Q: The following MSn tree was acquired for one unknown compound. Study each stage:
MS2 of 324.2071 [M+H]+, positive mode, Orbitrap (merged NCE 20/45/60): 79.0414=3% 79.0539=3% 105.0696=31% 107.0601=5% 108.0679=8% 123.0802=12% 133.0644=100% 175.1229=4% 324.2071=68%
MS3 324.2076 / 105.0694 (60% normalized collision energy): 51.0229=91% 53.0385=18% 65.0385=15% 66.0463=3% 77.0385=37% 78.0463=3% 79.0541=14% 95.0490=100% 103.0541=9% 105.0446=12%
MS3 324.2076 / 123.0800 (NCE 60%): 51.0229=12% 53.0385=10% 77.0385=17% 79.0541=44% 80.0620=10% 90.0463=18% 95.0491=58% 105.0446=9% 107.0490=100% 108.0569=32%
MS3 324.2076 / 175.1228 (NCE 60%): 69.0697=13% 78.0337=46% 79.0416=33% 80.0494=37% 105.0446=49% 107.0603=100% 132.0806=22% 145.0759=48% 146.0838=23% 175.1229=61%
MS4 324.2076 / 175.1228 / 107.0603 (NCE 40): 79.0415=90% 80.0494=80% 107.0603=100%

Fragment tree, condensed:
C20H26N3O+, minus C12H17N3O gives C8H9+
C20H26N3O+, minus C9H11NO gives C11H15N2+, minus C5H8 gives C6H7N2+
Neutral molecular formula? C20H25N3O
Identify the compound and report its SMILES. Cc1ccc(C)c(C(=O)NCC2CCN(c3ccncc3)CC2)c1
